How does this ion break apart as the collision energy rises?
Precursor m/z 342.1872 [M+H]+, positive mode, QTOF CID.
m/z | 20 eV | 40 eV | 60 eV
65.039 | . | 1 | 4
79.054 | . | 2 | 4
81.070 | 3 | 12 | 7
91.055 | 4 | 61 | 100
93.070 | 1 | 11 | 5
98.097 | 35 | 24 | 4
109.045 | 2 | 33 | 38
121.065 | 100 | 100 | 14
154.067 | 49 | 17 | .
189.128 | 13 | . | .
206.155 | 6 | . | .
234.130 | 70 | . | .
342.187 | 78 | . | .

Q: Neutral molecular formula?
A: C21H24FNO2
Q: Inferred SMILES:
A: COc1ccccc1C1(CNC(=O)Cc2ccc(F)cc2)CCCC1
